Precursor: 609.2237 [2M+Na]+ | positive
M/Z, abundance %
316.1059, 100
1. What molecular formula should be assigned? C17H15N3O2
2. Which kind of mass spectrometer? Bruker timsTOF Pro 2
3. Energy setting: stepped 20/40/60 eV
4. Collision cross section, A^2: 258.3
